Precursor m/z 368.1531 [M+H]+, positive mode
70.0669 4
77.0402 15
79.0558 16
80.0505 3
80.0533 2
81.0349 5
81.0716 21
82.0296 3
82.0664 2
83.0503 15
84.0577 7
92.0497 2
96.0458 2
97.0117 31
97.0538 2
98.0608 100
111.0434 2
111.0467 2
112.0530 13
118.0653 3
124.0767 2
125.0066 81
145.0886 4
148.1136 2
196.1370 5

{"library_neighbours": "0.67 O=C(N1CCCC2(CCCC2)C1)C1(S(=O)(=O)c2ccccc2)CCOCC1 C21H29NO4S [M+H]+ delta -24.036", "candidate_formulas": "C18H25NO5S (+1.3 ppm), C15H26FNO6S (-1.8 ppm), C20H22N3O2P (+2.3 ppm), C17H26N3O2PS (-6.8 ppm), C9H24F2N5O6P (+7.1 ppm); 73 CHNOPSFCl formulas within 10 ppm", "formula": "C18H25NO5S", "fragments": "125.0066 C6H5OS+, 98.0608 C5H8NO+, 97.0117 C5H5S+, 81.0716 C6H9+, 79.0558 C6H7+", "diagnostic_ions": "77.0402 = phenyl", "smiles": "CC1(C)C(O)CC1NC(=O)C1(S(=O)(=O)c2ccccc2)CCOCC1", "instrument": "Bruker timsTOF Pro 2", "collision_energy": "60 eV", "ccs": "181.6"}
